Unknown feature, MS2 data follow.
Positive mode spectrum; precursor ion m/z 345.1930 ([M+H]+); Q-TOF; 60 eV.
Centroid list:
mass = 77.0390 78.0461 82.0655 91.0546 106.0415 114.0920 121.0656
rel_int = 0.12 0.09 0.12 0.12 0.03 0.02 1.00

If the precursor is [M+H]+, then M = 345.1930 - 1.0073 = 344.1857 Da.
Formula: C18H24N4O3, +2.6 ppm, RDBE 9 (one of 42 candidates at 10 ppm).
Major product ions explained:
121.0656 C8H9O+, loss of C10H16N4O2; methoxybenzyl
106.0415 C5H4N3+, loss of C13H21NO3
91.0546 C7H7+, loss of C11H18N4O3; benzyl/tropylium
82.0655 C5H8N+, loss of C13H17N3O3
78.0461 C6H6+, loss of C12H19N4O3
77.0390 C6H5+, loss of C12H20N4O3; phenyl
The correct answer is (2S,4S)-4-methoxy-N-{1-[(4-methoxyphenyl)methyl]-1H-pyrazol-3-yl}-1-methylpyrrolidine-2-carboxamide, C18H24N4O3, SMILES c1cn(Cc2ccc(OC)cc2)nc1NC(=O)C1CC(OC)CN1C.
